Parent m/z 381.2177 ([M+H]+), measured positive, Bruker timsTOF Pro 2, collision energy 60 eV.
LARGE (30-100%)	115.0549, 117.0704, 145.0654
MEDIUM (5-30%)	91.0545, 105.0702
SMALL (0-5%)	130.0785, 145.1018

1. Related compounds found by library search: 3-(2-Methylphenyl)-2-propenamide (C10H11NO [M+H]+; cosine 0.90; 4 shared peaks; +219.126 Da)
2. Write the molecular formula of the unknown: C23H28N2O3
3. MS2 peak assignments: 145.0654 C10H9O+; 117.0704 C9H9+; 115.0549 C9H7+
4. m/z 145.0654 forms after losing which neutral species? C13H20N2O2
5. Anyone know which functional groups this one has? amide, alcohol, benzene ring
6. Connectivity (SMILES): Cc1ccc(CC(CO)CNC(=O)CNC(=O)c2ccc3c(c2)CCC3)cc1
